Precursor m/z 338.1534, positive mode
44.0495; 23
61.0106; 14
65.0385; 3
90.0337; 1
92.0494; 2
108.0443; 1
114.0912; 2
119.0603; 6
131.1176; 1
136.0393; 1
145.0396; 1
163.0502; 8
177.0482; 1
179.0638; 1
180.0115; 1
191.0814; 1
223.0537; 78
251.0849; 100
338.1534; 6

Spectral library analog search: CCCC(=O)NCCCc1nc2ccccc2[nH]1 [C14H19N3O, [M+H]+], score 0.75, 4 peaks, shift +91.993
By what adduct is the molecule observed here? [M+H]+
Molecular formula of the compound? C16H23N3O3S
What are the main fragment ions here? 251.0849 C12H15N2O2S+; 223.0537 C10H11N2O2S+; 65.0385 C5H5+; 44.0495 C2H6N+
functional_groups: ester; tertiary amine; aniline nitrogen; benzene ring; morpholine
2D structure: CCOC(=O)c1ccc(NC(=S)NCCN2CCOCC2)cc1
Which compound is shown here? ethyl 4-({[2-(morpholin-4-yl)ethyl]carbamothioyl}amino)benzoate
Instrument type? Orbitrap ID-X, MSn scans merged into one pseudo-MS2
Which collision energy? stepped or merged NCE 20/30/40/60
